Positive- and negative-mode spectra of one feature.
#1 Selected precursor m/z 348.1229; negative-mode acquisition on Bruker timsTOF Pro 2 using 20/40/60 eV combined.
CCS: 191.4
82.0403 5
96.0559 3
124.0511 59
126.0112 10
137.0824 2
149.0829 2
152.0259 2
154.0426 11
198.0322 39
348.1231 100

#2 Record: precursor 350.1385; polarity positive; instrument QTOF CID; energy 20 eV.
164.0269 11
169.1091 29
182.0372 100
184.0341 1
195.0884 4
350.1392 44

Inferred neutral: 349.1302 from 348.1229 as [M-H]-; 349.1312 from 350.1385 as [M+H]+
Formula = C16H20ClN5O2
Fragments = from the [M-H]- precursor, 198.0322 C9H9ClNO2-, 154.0426 C8H9ClN-, 126.0112 C6H5ClN-, 124.0511 C5H6N3O-, 82.0403 C3H4N3-
Smiles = CCNc1ccc(Cl)cc1C(=O)N1CCOC(c2nc(C)n[nH]2)C1
